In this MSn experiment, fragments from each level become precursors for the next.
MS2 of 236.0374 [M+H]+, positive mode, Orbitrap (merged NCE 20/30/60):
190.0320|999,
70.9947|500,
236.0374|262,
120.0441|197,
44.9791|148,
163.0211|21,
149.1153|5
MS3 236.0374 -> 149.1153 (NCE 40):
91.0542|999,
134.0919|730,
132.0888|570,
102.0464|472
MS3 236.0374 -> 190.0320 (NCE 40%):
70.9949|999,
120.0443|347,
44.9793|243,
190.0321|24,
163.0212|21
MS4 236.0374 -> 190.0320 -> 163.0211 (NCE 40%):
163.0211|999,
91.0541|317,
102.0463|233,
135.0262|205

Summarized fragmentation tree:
C11H10NO3S+ -(CH2O2)-> C10H8NOS+ -(CHN)-> C9H7OS+
Formula: C11H9NO3S
Smiles: O=C(O)Cc1csc(-c2ccc(O)cc2)n1
